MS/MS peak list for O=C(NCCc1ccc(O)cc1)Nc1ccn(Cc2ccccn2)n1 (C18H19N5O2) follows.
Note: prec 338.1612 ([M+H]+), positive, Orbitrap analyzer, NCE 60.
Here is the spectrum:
65.038 11 C5H5+
80.049 4 C5H6N+
91.054 14 C7H7+
92.049 14 C6H6N+
93.057 6 C6H7N+
93.070 21 C7H9+
95.049 11 C6H7O+
103.054 17 C8H7+
110.060 100
121.065 71 C8H9O+
131.060 8 C8H7N2+
201.077 11 C10H9N4O+
